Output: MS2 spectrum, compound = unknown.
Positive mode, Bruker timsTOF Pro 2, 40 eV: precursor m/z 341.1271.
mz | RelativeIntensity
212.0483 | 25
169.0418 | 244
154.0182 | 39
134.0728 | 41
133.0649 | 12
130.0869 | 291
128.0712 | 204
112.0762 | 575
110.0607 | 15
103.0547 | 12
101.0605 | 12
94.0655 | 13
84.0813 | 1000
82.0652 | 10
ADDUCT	[M+H]+
PRECURSOR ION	C16H22ClN2O4+
FRAGMENTS	169.0418 C9H10ClO+; 130.0869 C6H12NO2+; 128.0712 C6H10NO2+; 112.0762 C6H10NO+; 84.0813 C5H10N+
FORMULA	C16H21ClN2O4
NAME	1-{[2-(4-chloro-3-methoxyphenyl)ethyl]carbamoyl}piperidine-3-carboxylic acid
SMILES	COc1cc(CCNC(=O)N2CCCC(C(=O)O)C2)ccc1Cl
